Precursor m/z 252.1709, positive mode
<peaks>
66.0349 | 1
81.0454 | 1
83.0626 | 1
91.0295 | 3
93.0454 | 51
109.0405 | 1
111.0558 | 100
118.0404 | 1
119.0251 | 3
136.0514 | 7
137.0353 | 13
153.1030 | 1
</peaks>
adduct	[M+H]+
neutral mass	251.1634
candidate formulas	C13H21N3O2 (+1.0 ppm), C10H22FN3O3 (-3.6 ppm), C8H22ClN7 (+4.4 ppm), C11H26NO3P (-5.6 ppm); 5 CHNOPSFCl formulas within 10 ppm
formula	C13H21N3O2
groups	urea; pyridine
smiles	c1ccc(NC(=O)NC(C)(C)C)c(OC(C)C)n1
instrument	Bruker timsTOF Pro 2
collision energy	stepped 20/40/60 eV
ccs	238.5
